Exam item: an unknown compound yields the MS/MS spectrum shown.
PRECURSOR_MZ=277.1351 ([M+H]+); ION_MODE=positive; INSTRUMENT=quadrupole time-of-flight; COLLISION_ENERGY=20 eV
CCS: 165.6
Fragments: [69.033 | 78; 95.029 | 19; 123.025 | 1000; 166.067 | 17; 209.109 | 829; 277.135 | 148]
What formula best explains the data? C15H17FN2O2. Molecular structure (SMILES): C1CC1C(=O)N1CCN(C(=O)c2ccc(F)cc2)CC1.
